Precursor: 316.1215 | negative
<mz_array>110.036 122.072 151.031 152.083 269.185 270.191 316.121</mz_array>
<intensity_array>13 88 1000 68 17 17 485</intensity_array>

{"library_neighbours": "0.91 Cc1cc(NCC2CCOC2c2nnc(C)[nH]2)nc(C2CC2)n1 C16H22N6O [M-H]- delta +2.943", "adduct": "[M-H]-", "formula": "C15H16FN5O2", "fragments": "152.083 C7H10N3O-, 151.031 C7H4FN2O-, 122.072 C6H8N3-", "groups": "benzene ring; aryl fluoride", "smiles": "Cc1nnc(C2OCCC2CNc2nc3cccc(F)c3o2)[nH]1", "instrument": "Bruker timsTOF Pro 2", "collision_energy": "stepped 20/40/60 eV", "ccs": "175.7"}
